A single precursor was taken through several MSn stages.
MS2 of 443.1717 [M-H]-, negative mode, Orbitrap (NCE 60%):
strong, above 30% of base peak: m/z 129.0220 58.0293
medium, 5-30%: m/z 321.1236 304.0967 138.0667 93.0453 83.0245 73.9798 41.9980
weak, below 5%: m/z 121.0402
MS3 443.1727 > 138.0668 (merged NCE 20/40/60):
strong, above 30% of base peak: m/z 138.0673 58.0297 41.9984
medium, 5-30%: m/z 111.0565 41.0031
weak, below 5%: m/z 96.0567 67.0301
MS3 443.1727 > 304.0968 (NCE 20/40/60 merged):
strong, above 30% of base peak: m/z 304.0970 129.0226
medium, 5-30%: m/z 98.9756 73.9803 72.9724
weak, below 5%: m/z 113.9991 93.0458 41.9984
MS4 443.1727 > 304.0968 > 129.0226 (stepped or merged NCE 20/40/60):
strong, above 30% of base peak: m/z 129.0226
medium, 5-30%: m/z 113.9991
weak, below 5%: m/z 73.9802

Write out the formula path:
C20H24ClN8O2- -(C14H16ClN5O)-> C6H8N3O-
C20H24ClN8O2- -(C6H9N3O)-> C14H15ClN5O- -(C9H9N3O)-> C5H6ClN2-
Question: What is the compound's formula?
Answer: C20H25ClN8O2
Question: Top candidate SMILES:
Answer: CCc1n[nH]c(C(=O)N2CC(NC(=O)CCc3cn[nH]c3)C(c3cnn(C)c3)C2)c1Cl
